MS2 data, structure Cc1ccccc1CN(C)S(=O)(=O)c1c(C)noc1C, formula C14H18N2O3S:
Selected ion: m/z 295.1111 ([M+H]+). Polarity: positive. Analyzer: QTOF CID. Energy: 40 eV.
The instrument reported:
  Ion m/z Intensity       Ion
   77.039         9     C6H5+
   79.054         6     C6H7+
   97.052        15   C5H7NO+
  103.054         5     C8H7+
  105.070       100     C8H9+
  117.996        16 C3H4NO2S+
  160.006        17 C5H6NO3S+
  191.046         3
CCS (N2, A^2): 159.1
